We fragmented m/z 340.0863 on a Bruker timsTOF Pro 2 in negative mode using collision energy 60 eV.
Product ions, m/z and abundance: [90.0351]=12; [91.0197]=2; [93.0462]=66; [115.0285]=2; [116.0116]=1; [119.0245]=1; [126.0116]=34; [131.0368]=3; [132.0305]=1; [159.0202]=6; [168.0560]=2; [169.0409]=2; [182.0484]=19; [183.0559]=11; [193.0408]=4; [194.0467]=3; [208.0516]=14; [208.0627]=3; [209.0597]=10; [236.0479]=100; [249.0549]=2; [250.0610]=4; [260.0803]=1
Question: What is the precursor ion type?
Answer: [M-H]-
Question: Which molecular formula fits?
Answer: C18H16ClN3O2
Question: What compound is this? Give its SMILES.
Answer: C#CCCCC(=O)Nc1ccc(C(=O)Nc2cccnc2)c(Cl)c1
